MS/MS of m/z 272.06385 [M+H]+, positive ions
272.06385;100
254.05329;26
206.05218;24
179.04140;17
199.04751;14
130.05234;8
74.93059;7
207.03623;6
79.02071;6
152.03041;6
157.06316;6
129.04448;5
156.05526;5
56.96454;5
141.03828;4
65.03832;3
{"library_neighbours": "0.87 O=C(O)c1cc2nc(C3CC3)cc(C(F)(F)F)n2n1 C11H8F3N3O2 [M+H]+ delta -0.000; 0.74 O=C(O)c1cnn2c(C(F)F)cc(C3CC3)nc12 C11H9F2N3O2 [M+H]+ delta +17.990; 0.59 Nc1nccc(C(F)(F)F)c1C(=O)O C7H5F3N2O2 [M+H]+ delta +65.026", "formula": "C11H8F3N3O2", "smiles": "O=C(O)c1cnn2c(C(F)(F)F)cc(C3CC3)nc12", "instrument": "Orbitrap ID-X", "collision_energy": "NCE 20/45/60 merged"}
